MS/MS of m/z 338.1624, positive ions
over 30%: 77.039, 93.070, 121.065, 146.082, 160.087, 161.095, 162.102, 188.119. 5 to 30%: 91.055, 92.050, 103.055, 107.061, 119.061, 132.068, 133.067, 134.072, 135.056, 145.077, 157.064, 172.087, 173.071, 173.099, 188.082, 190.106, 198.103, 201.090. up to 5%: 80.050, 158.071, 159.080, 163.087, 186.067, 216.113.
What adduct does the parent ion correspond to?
[M+H]+
Neutral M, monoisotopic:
337.1539
Proposed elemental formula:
C18H19N5O2
What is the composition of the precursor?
C18H20N5O2+
What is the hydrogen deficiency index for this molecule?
12
Structure, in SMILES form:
c1(NC(=O)C(C)Oc2ccccc2)ccccc1-n1nnnc1CC
Which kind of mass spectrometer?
Bruker timsTOF Pro 2
CE:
40 eV
